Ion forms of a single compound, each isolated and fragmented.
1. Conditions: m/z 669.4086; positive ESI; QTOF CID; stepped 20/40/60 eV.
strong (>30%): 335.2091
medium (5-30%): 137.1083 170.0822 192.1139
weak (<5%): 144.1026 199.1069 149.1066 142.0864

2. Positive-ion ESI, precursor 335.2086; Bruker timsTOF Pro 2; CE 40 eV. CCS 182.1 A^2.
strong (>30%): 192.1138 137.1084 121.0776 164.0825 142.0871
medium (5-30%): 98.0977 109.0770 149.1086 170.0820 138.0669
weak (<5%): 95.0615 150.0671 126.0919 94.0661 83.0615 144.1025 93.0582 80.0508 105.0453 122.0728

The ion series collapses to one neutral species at 334.2007 from 669.4086 as [2M+H]+; 334.2013 from 335.2086 as [M+H]+.
{"formula": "C17H26N4O3", "fragments": "from the [2M+H]+ precursor, 335.2091 C17H27N4O3+, 192.1139 C10H14N3O+, 170.0822 C8H12NO3+, 137.1083 C8H13N2+", "smiles": "CC1CC(C(=O)O)CN(C(=O)NCc2c(C3CCC3)cnn2C)C1"}
